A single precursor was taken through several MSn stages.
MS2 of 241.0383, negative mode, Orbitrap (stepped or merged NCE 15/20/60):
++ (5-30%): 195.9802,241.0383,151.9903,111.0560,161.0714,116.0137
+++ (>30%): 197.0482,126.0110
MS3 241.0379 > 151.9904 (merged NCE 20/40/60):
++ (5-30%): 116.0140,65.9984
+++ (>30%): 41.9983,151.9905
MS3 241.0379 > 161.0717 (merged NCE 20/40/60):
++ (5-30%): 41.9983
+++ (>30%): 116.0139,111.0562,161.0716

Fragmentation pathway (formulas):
C10H10ClN2O3- -(C3H7NO2)-> C7H3ClNO-
C10H10ClN2O3- -(CHClO2)-> C9H9N2O-
adduct	[M-H]-
formula	C10H11ClN2O3
smiles	CN(C)C(=O)Nc1ccc(Cl)c(C(=O)O)c1
